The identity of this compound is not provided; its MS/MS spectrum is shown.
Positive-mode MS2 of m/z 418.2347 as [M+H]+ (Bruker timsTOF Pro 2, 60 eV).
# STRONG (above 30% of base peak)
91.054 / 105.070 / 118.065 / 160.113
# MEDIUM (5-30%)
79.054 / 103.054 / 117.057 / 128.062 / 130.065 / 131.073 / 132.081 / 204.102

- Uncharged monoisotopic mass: 417.2264
- Formula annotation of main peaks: 160.113 C11H14N+; 130.065 C9H8N+; 118.065 C8H8N+; 105.070 C8H9+; 91.054 C7H7+
- The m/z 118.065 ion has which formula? C8H8N+
- The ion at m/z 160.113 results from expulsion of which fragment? C11H18N2O5
- Are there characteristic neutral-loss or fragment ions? 91.054 = benzyl/tropylium
- Elemental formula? C22H31N3O5
- Sum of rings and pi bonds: 9
- Can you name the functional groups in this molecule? ester, amide, methoxy, tertiary amine, carbamate, benzene ring, piperazine
- Structure, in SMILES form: COC(=O)CC(C)N1CCN(C(=O)C(Cc2ccccc2)N2CCCOC2=O)CC1
